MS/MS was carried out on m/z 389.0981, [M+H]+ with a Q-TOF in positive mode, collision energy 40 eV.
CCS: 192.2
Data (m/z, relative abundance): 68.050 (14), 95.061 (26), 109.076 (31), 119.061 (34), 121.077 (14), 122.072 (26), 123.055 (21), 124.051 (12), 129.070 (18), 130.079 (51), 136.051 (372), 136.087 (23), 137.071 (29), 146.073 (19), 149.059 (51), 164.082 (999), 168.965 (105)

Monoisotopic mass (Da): 388.0899. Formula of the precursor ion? C18H22BrN4O+. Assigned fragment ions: 168.965 C7H6Br+, 164.082 C8H10N3O+, 136.051 C6H6N3O+. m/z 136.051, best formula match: C6H6N3O+. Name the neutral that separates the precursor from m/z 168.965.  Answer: C11H16N4O. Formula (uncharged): C18H21BrN4O. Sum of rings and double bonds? 10. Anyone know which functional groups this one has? urea; benzene ring; pyrazole; aryl bromide. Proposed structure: Cn1cc(NC(=O)N2CC(Cc3ccccc3Br)C2)c(C2CC2)n1.
